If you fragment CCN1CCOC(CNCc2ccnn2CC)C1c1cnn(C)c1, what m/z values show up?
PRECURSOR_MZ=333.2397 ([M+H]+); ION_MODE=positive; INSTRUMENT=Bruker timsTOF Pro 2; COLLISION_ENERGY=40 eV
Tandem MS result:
[72.0814,347]  [81.0452,259]  [95.0609,103]  [109.0764,999]  [125.0714,799]  [138.1029,500]  [196.1447,179]  [215.1293,35]
